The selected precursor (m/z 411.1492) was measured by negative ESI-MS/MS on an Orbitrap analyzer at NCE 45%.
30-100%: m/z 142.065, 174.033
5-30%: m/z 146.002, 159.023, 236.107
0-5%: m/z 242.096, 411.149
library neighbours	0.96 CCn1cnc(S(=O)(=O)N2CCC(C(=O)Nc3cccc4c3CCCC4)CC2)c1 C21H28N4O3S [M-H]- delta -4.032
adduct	[M-H]-
candidate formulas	C21H24N4O3S (-1.1 ppm), C14H29F4N2O3PS (-1.9 ppm), C20H28O7S (+2.2 ppm), C21H27ClF2N2S (+3.2 ppm), C16H28O12 (-3.9 ppm); 78 CHNOPSFCl formulas within 5 ppm
formula	C21H24N4O3S
smiles	CCn1cnc(S(=O)(=O)N2CCC(C(=O)Nc3cccc4ccccc34)CC2)c1
name	1-[(1-ETHYL-1H-IMIDAZOL-4-YL)SULFONYL]-N-(NAPHTHALEN-1-YL)PIPERIDINE-4-CARBOXAMIDE
